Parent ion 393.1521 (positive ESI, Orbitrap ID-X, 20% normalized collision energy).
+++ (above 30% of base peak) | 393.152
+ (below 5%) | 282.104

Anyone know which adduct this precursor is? [M+H]+. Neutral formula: C22H18F2N4O. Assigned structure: N#Cc1cnc2ccc(F)cc2c1N1CCC(C(=O)Nc2ccc(F)cc2)CC1.
